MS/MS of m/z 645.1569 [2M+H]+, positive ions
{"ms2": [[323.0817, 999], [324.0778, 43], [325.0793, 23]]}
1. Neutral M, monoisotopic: 322.0736
2. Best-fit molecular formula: C13H14N4O4S
3. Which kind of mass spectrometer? Bruker timsTOF Pro 2
4. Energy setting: 20 eV
5. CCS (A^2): 230.3
